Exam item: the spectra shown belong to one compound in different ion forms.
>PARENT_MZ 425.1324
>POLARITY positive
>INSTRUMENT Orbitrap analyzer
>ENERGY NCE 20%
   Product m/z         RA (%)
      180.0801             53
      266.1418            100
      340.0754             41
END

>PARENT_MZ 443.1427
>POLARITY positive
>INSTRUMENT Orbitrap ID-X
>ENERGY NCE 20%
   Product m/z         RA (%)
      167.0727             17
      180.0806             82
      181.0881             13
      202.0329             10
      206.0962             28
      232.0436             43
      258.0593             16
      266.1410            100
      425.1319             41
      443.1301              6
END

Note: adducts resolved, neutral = 442.1357 from 425.1324 as [M+H-H2O]+, 442.1354 from 443.1427 as [M+H]+.
{"formula": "C23H23FN2O4S", "fragments": "from the [M+H]+ precursor, 425.1319 C23H22FN2O3S+; 258.0593 C11H13FNO3S+; 232.0436 C9H11FNO3S+; 206.0962 C15H12N+; 180.0806 C13H10N+", "smiles": "O=S(=O)(c1ccc(F)cc1)N(CCO)CC(O)Cn1c2ccccc2c2ccccc21"}
